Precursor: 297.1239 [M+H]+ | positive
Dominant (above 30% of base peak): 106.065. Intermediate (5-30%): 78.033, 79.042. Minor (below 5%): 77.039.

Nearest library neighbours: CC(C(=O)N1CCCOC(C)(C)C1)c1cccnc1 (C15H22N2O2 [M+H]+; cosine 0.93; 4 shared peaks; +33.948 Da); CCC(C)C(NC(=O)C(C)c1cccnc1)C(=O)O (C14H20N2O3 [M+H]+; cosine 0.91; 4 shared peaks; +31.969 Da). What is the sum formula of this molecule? C17H16N2O3. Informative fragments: 77.039 = phenyl. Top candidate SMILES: CCc1cnccc1C(=O)Oc1ccc2c(c1)NC(=O)CC2. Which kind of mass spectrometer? Bruker timsTOF Pro 2. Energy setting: 60 eV. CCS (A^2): 181.9.
